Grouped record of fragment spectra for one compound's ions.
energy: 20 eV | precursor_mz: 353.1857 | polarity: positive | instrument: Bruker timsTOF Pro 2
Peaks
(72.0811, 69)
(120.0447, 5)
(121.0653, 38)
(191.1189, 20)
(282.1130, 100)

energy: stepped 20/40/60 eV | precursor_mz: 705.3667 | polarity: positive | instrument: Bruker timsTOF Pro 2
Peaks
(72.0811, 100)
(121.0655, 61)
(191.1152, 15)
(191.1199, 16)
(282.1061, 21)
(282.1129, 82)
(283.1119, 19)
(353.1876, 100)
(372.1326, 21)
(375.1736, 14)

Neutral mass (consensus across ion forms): 352.1784 from 353.1857 as [M+H]+, 352.1797 from 705.3667 as [2M+H]+
Neutral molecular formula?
C21H24N2O3
Propose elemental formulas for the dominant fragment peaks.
from the [M+H]+ precursor, 282.1130 C17H16NO3+; 191.1189 C11H15N2O+; 121.0653 C8H9O+; 120.0447 C7H6NO+; 72.0811 C4H10N+
Structure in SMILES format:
COc1ccc(CCC(=O)Nc2ccccc2C(=O)N2CCCC2)cc1
